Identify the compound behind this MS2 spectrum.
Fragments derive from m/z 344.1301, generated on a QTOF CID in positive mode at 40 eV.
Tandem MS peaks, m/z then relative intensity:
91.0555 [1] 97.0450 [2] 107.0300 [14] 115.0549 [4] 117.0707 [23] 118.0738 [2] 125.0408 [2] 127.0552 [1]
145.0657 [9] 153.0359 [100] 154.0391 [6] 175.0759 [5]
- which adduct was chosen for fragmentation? [M+H]+
- State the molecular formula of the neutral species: C19H18FNO4
- Top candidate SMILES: O=C(c1ccc(CO)c(F)c1)N1CCCC1c1ccc2c(c1)OCO2
- What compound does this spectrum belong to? {4-[2-(1,3-dioxaindan-5-yl)pyrrolidine-1-carbonyl]-2-fluorophenyl}methanol
